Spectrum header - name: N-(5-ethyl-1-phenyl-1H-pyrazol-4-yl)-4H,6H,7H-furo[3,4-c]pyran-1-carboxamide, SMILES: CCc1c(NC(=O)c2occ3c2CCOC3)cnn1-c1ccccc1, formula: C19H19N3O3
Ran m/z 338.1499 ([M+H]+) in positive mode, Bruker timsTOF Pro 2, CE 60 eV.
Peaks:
MAJOR (over 30%): 121.029. MODERATE (5 to 30%): 65.039	77.039	93.034	132.081	144.080	151.039. MINOR (up to 5%): 104.050	115.055	116.052	117.058	118.065	130.066	143.071	169.077	171.092	186.103.
